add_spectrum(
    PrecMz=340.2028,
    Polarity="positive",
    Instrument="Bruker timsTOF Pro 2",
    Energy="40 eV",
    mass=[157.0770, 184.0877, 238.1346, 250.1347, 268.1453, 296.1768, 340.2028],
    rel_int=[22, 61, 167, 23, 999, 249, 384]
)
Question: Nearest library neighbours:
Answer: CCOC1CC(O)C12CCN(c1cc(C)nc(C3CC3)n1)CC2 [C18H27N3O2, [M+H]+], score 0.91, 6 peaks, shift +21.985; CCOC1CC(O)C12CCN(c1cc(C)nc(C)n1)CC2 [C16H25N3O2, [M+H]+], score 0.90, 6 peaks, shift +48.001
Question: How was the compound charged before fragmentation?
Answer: [M+H]+
Question: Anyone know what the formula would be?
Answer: C20H25N3O2
Question: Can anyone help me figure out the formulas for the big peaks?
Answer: 296.1768 C18H22N3O+, 268.1453 C16H18N3O+, 238.1346 C15H16N3+, 184.0877 C11H10N3+
Question: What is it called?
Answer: 3-ethoxy-7-(2-phenylpyrimidin-4-yl)-7-azaspiro[3.5]nonan-1-ol
Question: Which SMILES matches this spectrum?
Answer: c1(N2CCC3(CC2)C(O)CC3OCC)ccnc(-c2ccccc2)n1
